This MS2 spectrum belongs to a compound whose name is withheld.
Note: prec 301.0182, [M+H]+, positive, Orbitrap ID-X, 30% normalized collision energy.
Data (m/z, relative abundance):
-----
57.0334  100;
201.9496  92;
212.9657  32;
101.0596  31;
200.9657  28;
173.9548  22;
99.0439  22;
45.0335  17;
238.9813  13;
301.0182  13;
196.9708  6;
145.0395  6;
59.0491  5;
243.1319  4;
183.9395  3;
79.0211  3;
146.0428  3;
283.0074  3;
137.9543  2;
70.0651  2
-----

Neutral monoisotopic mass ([M+H]+): 301.0182 - 1.0073 = 300.0109 Da
Allowing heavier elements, C11H13BrN2O3 fits at -0.1 ppm (RDBE 6).
The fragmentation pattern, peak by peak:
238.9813 C9H8BrN2O+, loss of C2H6O2
212.9657 C7H6BrN2O+, loss of C4H8O2
200.9657 C6H6BrN2O+, loss of C5H8O2
196.9708 C7H6BrN2+, loss of C4H8O3
145.0395 C8H5N2O+, loss of C3H9BrO2
101.0596 C5H9O2+, loss of C6H5BrN2O
99.0439 C5H7O2+, loss of C6H7BrN2O
57.0334 C3H5O+, loss of C8H9BrN2O2
45.0335 C2H5O+, loss of C9H9BrN2O2
Which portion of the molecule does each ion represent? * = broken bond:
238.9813 *CC(*)CNC(=O)c1ncccc1Br
212.9657 *CNC(=O)c1ncccc1Br
200.9657 *NC(=O)c1ncccc1Br
101.0596 *CC1COCCO1
Result: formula C11H13BrN2O3, SMILES C1COCC(CNC(=O)c2ncccc2Br)O1
